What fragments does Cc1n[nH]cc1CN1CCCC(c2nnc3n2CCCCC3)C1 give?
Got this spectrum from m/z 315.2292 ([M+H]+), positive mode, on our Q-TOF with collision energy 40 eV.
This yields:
strong (>30%): 221.176 192.150 95.061
medium (5-30%): 164.119 152.119
weak (<5%): 190.135 204.150
